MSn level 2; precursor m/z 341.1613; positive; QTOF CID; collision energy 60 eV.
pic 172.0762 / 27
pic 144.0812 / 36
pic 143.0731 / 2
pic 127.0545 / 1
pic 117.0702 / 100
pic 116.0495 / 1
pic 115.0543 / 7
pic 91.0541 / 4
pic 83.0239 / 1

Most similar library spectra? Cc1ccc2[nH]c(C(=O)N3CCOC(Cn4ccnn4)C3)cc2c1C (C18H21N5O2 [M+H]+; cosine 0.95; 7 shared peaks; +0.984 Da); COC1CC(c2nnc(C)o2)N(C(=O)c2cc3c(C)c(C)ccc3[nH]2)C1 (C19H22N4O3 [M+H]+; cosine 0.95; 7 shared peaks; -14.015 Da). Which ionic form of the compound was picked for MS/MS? [M+H]+. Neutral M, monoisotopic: 340.1535. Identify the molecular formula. C18H20N4O3. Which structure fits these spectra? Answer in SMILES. Cc1nnc(C2CN(C(=O)c3cc4c(C)c(C)ccc4[nH]3)CCO2)o1. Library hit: 4,5-dimethyl-2-[2-(5-methyl-1,3,4-oxadiazol-2-yl)morpholine-4-carbonyl]-1H-indole.
